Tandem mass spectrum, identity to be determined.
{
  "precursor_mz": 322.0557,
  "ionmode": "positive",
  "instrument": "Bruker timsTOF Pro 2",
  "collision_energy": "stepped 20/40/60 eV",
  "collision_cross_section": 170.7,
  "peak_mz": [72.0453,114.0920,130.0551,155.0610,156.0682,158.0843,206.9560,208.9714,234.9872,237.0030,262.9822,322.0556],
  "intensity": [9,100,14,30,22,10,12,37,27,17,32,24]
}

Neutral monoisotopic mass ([M+H]+): 322.0557 - 1.0073 = 321.0484 Da
The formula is C14H16BrN3O (+2.3 ppm, RDBE 8).
Which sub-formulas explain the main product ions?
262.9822 C11H8BrN2O+, loss of C3H9N
237.0030 C10H10BrN2+, loss of C4H7NO
234.9872 C10H8BrN2+, loss of C4H9NO
208.9714 C8H6BrN2+, loss of C6H11NO
206.9560 C8H4BrN2+, loss of C6H13NO
158.0843 C10H10N2+, loss of C4H7BrNO
156.0682 C10H8N2+, loss of C4H9BrNO
155.0610 C10H7N2+, loss of C4H10BrNO
114.0920 C6H12NO+, loss of C8H5BrN2
The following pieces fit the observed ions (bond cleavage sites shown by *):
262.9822 *C(=O)C1CN(c2ccc(Br)cc2C#N)C1
237.0030 *C1CN(c2ccc(Br)cc2C#N)C1
234.9872 *C1CN(c2ccc(Br)cc2C#N)C1
158.0843 *c1ccc(N2CC(*)C2)c(C#N)c1
Note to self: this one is CCCNC(=O)C1CN(c2ccc(Br)cc2C#N)C1, C14H16BrN3O.
Isomers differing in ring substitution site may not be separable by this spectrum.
